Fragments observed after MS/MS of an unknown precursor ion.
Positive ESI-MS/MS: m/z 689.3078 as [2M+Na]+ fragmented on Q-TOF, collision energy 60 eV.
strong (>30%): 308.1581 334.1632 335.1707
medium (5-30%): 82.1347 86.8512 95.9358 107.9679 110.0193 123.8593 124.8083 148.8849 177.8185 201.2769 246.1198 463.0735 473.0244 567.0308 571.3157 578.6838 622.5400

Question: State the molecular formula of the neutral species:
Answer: C19H19N5O
Question: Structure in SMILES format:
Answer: CC1CCCN(C(=O)c2ccc(-n3cncn3)nc2)c2ccccc21
